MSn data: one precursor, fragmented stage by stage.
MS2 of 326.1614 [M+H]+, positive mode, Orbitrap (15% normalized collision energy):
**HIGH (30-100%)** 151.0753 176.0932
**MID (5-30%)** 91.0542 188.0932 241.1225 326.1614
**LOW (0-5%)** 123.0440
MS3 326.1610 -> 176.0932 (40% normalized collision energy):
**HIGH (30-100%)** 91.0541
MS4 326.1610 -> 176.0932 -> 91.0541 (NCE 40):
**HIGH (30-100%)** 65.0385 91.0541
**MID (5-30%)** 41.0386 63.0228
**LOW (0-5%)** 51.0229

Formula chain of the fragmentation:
C17H20N5O2+ -(C9H10O2)-> C8H10N5+ -(CH3N5)-> C7H7+
Formula	C17H19N5O2
Smiles	c1(OCC)cccc(CNc2nn[nH]n2)c1OCc1ccccc1
